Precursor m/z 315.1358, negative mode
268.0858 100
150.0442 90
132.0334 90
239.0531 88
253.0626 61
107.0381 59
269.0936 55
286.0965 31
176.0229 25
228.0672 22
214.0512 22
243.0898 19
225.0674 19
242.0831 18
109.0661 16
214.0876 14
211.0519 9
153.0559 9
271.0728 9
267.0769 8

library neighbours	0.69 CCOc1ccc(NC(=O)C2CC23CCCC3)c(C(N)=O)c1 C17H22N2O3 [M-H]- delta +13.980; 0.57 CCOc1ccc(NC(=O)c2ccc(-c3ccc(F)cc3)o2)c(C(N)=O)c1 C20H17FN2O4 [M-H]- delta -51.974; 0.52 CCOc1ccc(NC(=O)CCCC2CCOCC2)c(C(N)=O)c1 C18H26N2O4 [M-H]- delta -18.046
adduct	[M-H]-
formula	C17H20N2O4
fragments	286.0965 C15H14N2O4-; 269.0936 C15H13N2O3-; 268.0858 C15H12N2O3-; 253.0626 C14H9N2O3-; 176.0229 C8H4N2O3-; 150.0442 C7H6N2O2-; 132.0334 C7H4N2O-; 107.0381 C6H5NO-
groups	amide; benzene ring; furan
smiles	CCCc1occc1C(=O)Nc1ccc(OCC)cc1C(N)=O
instrument	Bruker timsTOF Pro 2
collision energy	40 eV
ccs	181.1
